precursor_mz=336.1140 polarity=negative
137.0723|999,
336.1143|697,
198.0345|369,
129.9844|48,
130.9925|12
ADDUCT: [M-H]-
NEUTRAL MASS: 337.1209
FORMULA: C14H19N5O3S
SMILES: c1cnc(N(C)C)c(OC2CCN(S(=O)(=O)c3c[nH]cn3)C2)c1
INSTRUMENT: Bruker timsTOF Pro 2
COLLISION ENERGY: 20 eV
CCS: 178.1
